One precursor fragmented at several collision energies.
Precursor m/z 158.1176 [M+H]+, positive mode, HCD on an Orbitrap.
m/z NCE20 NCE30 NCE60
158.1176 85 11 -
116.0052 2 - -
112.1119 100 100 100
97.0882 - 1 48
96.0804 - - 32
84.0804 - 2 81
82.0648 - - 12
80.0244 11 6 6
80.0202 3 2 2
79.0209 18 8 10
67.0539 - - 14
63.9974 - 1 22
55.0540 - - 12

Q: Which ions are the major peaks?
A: 112.1119 C7H14N+, 97.0882 C6H11N+, 96.0804 C6H10N+, 84.0804 C5H10N+, 82.0648 C5H8N+, 67.0539 C5H7+, 55.0540 C4H7+
Q: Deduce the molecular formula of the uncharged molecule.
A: C8H15NO2
Q: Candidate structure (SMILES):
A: CC1(C)CCCNC1C(=O)O
Q: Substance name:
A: 3,3-dimethylpiperidine-2-carboxylic Acid
